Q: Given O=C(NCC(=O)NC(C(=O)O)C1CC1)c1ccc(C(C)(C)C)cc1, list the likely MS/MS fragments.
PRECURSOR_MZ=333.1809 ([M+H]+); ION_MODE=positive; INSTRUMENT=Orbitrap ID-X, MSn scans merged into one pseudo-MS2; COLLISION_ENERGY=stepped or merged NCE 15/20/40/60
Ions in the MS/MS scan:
+++ (30-100%) | 161.0960 [C11H13O+] 218.1177 [C13H16NO2+]
++ (5-30%) | 146.0725 [C10H10O+] 105.0698 118.0776 [C9H10+] 91.0541 117.0698 [C9H9+] 115.0541 [C9H7+]
